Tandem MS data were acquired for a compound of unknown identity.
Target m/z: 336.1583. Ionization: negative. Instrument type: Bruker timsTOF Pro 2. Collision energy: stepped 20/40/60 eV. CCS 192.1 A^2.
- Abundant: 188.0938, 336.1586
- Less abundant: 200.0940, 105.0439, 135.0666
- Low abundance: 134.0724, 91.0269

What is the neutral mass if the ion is [M-H]-? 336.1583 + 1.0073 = 337.1656 Da.
Elemental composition C17H19N7O (+1.4 ppm, RDBE 12), picked from 39 formulas within 10 ppm.
Fragment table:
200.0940 C10H10N5-, loss of C7H8N2O
188.0938 C9H10N5-, loss of C8H8N2O
135.0666 C6H7N4-, loss of C11H11N3O
134.0724 C7H8N3-, loss of C10H10N4O
105.0439 C6H5N2-, loss of C11H13N5O
Substructure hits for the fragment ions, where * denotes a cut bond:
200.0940 *Cc1c[nH]nc1C(C*)c1nnc(CC)[nH]1
Pretty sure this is CCc1nnc(C2CN(C(=O)c3ccc(C)nc3)Cc3c[nH]nc32)[nH]1 - formula checks out as C17H19N7O.
